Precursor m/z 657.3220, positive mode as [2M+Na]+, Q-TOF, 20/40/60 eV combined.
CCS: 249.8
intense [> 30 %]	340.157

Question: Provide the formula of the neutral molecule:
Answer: C15H27NO4S
Question: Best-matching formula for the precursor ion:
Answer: C30H54N2NaO8S2+
Question: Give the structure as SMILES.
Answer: CC(C)S(=O)(=O)CC(=O)N1CCOC2(CCCCCC2)C1
